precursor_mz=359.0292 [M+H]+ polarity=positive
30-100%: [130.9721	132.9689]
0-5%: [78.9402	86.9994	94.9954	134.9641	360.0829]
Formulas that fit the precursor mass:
C10H12ClFN2O9 (+1.1 ppm), C14H15ClN2O3S2 (+1.8 ppm), C18H11ClO6 (-7.0 ppm), C11H10F4N2O5S (-7.6 ppm), C10H11FO13 (+9.9 ppm); 175 CHNOPSFCl formulas within 10 ppm
Molecular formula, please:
C14H15ClN2O3S2
Which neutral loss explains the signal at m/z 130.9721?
C9H12N2O3S
What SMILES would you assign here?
O=c1ccc(S(=O)(=O)N2CCCC2)cn1Cc1sccc1Cl
Instrument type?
Bruker timsTOF Pro 2
Energy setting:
20/40/60 eV combined
Collision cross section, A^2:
176.8
